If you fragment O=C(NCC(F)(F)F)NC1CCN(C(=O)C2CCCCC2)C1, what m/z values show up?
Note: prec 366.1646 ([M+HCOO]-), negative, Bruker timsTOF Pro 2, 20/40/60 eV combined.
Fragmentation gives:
big peaks (30-100%): 320.160 [C14H21F3N3O2-],300.153 [C14H20F2N3O2-] | mid-size peaks (5-30%): 273.142 [C13H19F2N2O2-],78.017 [C2H2F2N-] | small peaks (0-5%): 366.165,260.140 [C14H18N3O2-],103.995 [C3F2NO-]
CCS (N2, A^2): 188.1
